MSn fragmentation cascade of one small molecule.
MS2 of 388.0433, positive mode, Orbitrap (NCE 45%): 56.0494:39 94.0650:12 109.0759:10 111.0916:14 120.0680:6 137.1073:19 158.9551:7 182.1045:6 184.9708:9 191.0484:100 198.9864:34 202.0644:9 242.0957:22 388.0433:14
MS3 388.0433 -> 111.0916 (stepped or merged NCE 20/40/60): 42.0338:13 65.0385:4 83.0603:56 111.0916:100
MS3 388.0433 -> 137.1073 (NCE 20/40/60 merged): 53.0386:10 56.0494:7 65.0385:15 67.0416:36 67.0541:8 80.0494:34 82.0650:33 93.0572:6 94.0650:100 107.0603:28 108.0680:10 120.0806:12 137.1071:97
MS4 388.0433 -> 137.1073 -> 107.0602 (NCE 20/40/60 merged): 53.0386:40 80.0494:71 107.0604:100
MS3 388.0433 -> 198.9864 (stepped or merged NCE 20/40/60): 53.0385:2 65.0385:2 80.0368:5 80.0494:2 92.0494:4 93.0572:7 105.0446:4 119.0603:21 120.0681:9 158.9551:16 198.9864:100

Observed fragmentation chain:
C13H19BrN5O2S+ -(C7H8BrN3O2S)-> C6H11N2+
C13H19BrN5O2S+ -(C6H11N3O2S)-> C7H8BrN2+
adduct	[M+H]+
formula	C13H18BrN5O2S
name	4-({3-[(4-bromo-1H-pyrazol-1-yl)methyl]azetidin-1-yl}sulfonyl)-1-ethyl-2-methyl-1H-imidazole
smiles	CCn1cc(S(=O)(=O)N2CC(Cn3cc(Br)cn3)C2)nc1C
